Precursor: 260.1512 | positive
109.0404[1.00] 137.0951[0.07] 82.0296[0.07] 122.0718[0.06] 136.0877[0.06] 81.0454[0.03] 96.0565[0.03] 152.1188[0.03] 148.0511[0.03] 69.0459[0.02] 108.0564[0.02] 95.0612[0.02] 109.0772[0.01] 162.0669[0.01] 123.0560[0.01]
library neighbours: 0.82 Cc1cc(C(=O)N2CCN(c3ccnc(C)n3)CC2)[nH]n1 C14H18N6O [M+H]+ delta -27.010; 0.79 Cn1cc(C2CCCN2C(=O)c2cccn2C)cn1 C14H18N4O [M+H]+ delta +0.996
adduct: [M+H]+
neutral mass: 259.1433
candidate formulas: C13H17N5O (+2.4 ppm), C11H22N3O2P (-4.0 ppm), C13H25NS2 (+4.2 ppm), C12H22ClN3O (-4.7 ppm), C7H19F2N5O3 (-6.5 ppm); 8 CHNOPSFCl formulas within 10 ppm
formula: C13H17N5O
fragments: 136.0877 C7H10N3+; 109.0404 C5H5N2O+; 96.0565 C4H6N3+; 81.0454 C4H5N2+
smiles: Cn1cc(C(=O)Nc2cnc(C(C)(C)C)nc2)cn1
instrument: Bruker timsTOF Pro 2
collision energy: 60 eV
ccs: 167.8
